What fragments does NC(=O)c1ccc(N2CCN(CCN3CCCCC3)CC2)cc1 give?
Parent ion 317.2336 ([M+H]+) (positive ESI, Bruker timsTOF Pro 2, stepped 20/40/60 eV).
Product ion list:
	84.0813 = 10 (C5H10N+)
	103.0183 = 5 (C7H3O+)
	112.1129 = 100 (C7H14N+)
	120.0451 = 3 (C7H6NO+)
	147.0561 = 11 (C8H7N2O+)
	175.0876 = 14 (C10H11N2O+)
	188.1318 = 3 (C12H16N2+)
	203.1060 = 9 (C11H13N3O+)
	232.1451 = 58 (C13H18N3O+)
	317.2353 = 79 (C18H29N4O+)
